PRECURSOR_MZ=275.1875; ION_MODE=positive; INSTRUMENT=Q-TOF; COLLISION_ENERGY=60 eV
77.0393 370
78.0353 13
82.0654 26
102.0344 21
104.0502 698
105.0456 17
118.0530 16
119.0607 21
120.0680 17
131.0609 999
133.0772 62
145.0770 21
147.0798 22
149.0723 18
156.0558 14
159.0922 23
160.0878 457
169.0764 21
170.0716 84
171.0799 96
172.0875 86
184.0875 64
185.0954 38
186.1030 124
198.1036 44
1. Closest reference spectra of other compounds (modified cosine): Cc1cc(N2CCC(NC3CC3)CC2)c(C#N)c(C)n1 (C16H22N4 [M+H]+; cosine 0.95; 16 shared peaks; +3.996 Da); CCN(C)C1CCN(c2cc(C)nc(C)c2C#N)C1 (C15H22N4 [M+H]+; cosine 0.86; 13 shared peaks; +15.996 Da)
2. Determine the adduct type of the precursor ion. [M+H]+
3. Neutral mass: 274.1794
4. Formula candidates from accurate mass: C12H23FN4O2 (-1.0 ppm), C15H22N4O (+3.1 ppm), C10H22F4N4 (+7.9 ppm); 9 CHNOPSFCl formulas within 10 ppm
5. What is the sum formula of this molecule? C15H22N4O
6. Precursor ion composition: C15H23N4O+
7. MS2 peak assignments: 160.0878 C9H10N3+; 131.0609 C8H7N2+; 104.0502 C7H6N+
8. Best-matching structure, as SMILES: Cc1cc(N2CCC(NCCO)CC2)c(C#N)c(C)n1
